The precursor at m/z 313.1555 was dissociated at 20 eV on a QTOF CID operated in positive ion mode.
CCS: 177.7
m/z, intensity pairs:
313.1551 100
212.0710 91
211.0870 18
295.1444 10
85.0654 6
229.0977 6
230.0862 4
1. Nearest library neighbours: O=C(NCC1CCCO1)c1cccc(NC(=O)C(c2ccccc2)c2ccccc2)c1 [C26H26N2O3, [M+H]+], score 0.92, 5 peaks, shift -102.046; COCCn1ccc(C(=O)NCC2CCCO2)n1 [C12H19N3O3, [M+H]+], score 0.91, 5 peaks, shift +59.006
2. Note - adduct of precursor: [M+H]+
3. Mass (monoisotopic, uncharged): 312.1474
4. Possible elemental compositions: C10H22ClFN6O2 (+1.7 ppm), C18H20N2O3 (+2.7 ppm), C16H22F2N2S (+3.4 ppm), C8H18F2N8O3 (+3.9 ppm), C15H21F5O (-9.7 ppm); 36 CHNOPSFCl formulas within 10 ppm
5. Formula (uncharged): C18H20N2O3
6. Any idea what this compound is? 6-methyl-2-oxo-N-{[(2R)-oxolan-2-yl]methyl}-5-phenyl-1,2-dihydropyridine-3-carboxamide
7. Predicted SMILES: Cc1[nH]c(=O)c(C(=O)NCC2CCCO2)cc1-c1ccccc1
